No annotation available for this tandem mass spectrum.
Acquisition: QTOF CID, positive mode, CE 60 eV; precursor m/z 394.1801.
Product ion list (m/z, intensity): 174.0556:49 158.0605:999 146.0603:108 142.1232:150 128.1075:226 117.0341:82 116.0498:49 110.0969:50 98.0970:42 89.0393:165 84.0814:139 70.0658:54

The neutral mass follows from [M+H]+ as 394.1801 - 1.0073 = 393.1728 Da.
Of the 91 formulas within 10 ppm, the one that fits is C19H27N3O4S (+1.5 ppm, RDBE 8).
Assign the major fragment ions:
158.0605 C10H8NO+, loss of C9H20N2O3S
146.0603 C9H8NO+, loss of C10H20N2O3S
142.1232 C8H16NO+, loss of C11H12N2O3S
128.1075 C7H14NO+, loss of C12H14N2O3S
84.0814 C5H10N+, loss of C14H18N2O4S
Verdict: Cc1nc(-c2ccc(S(=O)(=O)N(C)CCN3CC(C)OC(C)C3)cc2)co1 (formula C19H27N3O4S).
